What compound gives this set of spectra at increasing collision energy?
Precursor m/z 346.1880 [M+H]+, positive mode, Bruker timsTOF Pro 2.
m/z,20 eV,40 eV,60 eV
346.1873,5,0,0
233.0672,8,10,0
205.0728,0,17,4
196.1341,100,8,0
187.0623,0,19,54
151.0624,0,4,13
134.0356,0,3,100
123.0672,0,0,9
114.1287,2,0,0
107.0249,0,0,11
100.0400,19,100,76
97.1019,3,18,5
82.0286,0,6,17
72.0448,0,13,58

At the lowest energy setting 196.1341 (C11H18NO2+) is the base peak; at the highest, 134.0356 (C6H4N3O+) is.
1. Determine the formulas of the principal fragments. 205.0728 C9H9N4O2+, 196.1341 C11H18NO2+, 187.0623 C9H7N4O+, 151.0624 C6H7N4O+, 134.0356 C6H4N3O+, 107.0249 C5H3N2O+, 100.0400 C4H6NO2+, 97.1019 C7H13+
2. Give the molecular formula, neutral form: C17H23N5O3
3. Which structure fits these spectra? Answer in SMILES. O=C(CCC(=O)NC1CCCCCC1)Nc1ccc2[nH]c(=O)[nH]c2n1
